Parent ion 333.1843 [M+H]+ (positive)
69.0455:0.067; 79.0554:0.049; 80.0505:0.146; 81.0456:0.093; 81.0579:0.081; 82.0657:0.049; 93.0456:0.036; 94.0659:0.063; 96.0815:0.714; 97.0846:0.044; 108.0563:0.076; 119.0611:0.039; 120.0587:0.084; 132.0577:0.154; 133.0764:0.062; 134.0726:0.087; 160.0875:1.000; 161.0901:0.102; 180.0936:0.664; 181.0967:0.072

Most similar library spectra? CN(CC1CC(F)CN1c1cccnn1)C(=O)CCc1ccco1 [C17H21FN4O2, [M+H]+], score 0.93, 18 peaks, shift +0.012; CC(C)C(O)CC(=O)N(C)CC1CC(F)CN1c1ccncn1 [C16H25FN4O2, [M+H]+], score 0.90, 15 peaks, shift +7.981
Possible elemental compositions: C16H21FN6O (+2.8 ppm), C18H27F3S (-4.6 ppm), C9H26FN6O4P (+10.0 ppm); 34 CHNOPSFCl formulas within 10 ppm
Candidate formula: C16H21FN6O
Annotated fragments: 180.0936 C9H11FN3+, 160.0875 C9H10N3+, 96.0815 C6H10N+
2D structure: CN(CC1CC(F)CN1c1cccnn1)C(=O)CCn1cccn1
Instrument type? Bruker timsTOF Pro 2
Which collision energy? 60 eV
Collision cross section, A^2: 171.4
